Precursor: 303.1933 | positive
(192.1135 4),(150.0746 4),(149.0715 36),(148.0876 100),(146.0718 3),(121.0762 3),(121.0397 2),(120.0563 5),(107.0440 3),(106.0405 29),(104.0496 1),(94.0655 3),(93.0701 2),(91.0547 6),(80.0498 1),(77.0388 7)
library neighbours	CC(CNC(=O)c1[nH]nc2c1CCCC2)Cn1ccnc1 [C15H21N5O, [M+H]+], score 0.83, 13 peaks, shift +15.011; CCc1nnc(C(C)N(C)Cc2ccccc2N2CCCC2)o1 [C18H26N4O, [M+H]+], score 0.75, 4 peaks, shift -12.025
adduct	[M+H]+
formula	C15H22N6O
precursor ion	C15H23N6O+
fragments	192.1135 C10H14N3O+; 149.0715 C8H9N2O+; 148.0876 C8H10N3+; 121.0762 C7H9N2+; 120.0563 C6H6N3+; 106.0405 C5H4N3+
smiles	CC(C)c1nncn1CCNC(=O)c1[nH]nc2c1CCCC2
instrument	Bruker timsTOF Pro 2
collision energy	60 eV
ccs	173.1
